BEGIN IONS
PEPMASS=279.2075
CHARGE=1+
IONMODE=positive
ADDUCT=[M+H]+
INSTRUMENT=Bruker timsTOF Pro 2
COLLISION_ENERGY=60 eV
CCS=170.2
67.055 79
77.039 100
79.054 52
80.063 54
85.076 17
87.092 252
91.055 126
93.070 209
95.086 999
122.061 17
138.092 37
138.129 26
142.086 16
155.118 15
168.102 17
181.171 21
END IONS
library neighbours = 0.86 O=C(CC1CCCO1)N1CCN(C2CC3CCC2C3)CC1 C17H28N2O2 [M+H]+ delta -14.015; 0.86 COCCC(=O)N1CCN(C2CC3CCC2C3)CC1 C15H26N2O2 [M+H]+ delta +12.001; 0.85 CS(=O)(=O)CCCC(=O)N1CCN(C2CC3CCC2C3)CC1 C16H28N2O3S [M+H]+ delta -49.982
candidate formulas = C9H26N8S (+0.4 ppm), C16H26N2O2 (+2.9 ppm), C14H31O3P (-3.1 ppm), C11H27ClN6 (+5.9 ppm), C13H30N2O2S (-9.3 ppm); 8 CHNOPSFCl formulas within 10 ppm
formula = C16H26N2O2
smiles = O=C(C1CCOC1)N1CCN(C2CC3CCC2C3)CC1
